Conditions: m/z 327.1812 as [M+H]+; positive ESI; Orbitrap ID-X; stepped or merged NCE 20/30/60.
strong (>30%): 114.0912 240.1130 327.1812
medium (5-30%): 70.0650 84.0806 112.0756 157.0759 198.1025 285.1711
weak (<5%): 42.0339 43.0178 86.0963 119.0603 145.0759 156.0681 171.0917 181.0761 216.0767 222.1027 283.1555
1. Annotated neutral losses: C4H9NO (morpholine) to 240.1130
2. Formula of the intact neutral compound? C18H22N4O2
3. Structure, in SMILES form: CC(=O)c1c(C)nn2c3ccccc3n(CCN3CCOCC3)c12
4. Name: 1-[2-methyl-4-(2-morpholin-4-ylethyl)-4H-pyrazolo[1,5-a]benzimidazol-3-yl]ethanone
